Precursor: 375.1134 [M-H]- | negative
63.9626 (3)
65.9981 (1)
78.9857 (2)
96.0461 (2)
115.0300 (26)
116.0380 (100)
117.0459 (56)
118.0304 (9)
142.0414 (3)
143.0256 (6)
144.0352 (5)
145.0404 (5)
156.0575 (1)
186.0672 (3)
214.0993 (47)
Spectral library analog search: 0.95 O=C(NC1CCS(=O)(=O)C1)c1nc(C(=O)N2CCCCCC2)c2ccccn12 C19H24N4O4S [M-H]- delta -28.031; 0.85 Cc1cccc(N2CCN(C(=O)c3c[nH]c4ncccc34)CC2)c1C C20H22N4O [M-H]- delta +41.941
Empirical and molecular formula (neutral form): C17H20N4O4S
Label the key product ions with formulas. 214.0993 C12H12N3O-, 117.0459 C7H5N2-, 116.0380 C7H4N2-
Top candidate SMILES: O=C(NC1CCS(=O)(=O)C1)c1nc(C(=O)N2CCCC2)c2ccccn12
Instrument: Bruker timsTOF Pro 2
CE: 60 eV
Collision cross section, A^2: 194.7
